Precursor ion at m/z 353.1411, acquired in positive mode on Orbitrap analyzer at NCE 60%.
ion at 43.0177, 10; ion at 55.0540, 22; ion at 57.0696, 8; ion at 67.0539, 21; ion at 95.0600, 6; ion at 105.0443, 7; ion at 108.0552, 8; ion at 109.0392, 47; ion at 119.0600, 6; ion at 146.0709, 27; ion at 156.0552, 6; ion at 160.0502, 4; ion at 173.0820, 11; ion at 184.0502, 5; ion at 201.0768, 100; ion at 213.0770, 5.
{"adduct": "[M+H]+", "formula": "C16H18F2N4O3", "precursor_ion": "C16H19F2N4O3+", "diagnostic_ions": "57.0696 = butyl cation", "smiles": "Cc1c(C(=O)Nc2ccc(OC(F)F)nc2)cnn1C1CCOCC1"}
